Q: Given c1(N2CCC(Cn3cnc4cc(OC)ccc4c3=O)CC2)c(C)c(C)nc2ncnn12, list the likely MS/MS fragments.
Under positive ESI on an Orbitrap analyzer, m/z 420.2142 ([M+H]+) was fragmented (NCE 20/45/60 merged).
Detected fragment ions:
    79.0541 ... 6 (C6H7+)
    81.0697 ... 12 (C6H9+)
    109.0508 ... 3
    150.0549 ... 4
    159.0552 ... 8 (C9H7N2O+)
    162.0550 ... 6
    164.0931 ... 9 (C7H10N5+)
    176.0931 ... 40 (C8H10N5+)
    177.0659 ... 16 (C9H9N2O2+)
    189.0659 ... 9 (C10H9N2O2+)
    190.1088 ... 4 (C9H12N5+)
    244.1558 ... 46 (C13H18N5+)
    257.1286 ... 9 (C15H17N2O2+)
    420.2137 ... 100 (C22H26N7O2+)
